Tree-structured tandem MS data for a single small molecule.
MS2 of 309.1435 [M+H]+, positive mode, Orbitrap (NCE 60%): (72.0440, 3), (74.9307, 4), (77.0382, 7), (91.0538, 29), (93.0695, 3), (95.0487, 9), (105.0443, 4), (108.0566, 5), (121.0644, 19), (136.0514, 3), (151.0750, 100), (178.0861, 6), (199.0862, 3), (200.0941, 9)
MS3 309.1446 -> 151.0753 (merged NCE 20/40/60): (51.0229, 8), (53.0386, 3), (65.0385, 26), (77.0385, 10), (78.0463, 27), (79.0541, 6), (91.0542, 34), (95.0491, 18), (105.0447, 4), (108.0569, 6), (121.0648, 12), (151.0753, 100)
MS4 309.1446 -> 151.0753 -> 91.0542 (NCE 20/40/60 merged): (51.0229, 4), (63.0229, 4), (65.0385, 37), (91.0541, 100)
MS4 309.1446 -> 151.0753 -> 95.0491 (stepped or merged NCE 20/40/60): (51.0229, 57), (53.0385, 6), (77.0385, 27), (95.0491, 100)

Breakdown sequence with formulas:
C15H21N2O5+ -(C6H10N2O3)-> C9H11O2+ -(C2H4O2)-> C7H7+
C15H21N2O5+ -(C6H10N2O3)-> C9H11O2+ -(C3H4O)-> C6H7O+
{"formula": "C15H20N2O5", "smiles": "COc1cc(CN2CCNC(=O)C2CC(=O)O)cc(OC)c1"}
